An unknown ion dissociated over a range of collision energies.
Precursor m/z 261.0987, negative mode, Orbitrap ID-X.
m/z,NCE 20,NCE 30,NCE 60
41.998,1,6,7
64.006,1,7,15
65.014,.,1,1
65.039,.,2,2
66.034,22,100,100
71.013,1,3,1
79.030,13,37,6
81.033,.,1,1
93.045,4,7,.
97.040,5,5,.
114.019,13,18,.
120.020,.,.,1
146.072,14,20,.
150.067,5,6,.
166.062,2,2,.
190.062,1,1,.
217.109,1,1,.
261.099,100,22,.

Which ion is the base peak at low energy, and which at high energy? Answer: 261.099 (C12H13N4O3-) and 66.034 (C4H4N-), respectively.
1. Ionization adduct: [M-H]-
2. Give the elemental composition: C12H14N4O3
3. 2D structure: c1(-n2cccc2)c(C(=O)NC(C)C(=O)O)cnn1C
4. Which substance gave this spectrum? (2R)-2-{[1-methyl-5-(1H-pyrrol-1-yl)-1H-pyrazol-4-yl]formamido}propanoic acid
